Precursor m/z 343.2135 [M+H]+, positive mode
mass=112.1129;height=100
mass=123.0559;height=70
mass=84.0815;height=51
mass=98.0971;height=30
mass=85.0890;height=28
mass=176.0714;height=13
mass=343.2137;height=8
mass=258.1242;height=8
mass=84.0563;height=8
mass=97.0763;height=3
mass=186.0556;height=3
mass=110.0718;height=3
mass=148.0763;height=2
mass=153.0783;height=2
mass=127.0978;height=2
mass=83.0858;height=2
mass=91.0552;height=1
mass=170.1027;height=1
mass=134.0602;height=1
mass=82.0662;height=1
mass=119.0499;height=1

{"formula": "C19H26N4O2", "fragments": "258.1242 C14H16N3O2+, 176.0714 C10H10NO2+, 123.0559 C6H7N2O+, 112.1129 C7H14N+, 98.0971 C6H12N+, 97.0763 C5H9N2+, 85.0890 C5H11N+, 84.0815 C5H10N+", "rdbe": "9", "smiles": "Cc1nn(C)cc1C(=O)Nc1ccc(OCCN2CCC(C)C2)cc1", "instrument": "Bruker timsTOF Pro 2", "collision_energy": "40 eV", "ccs": "185.2"}
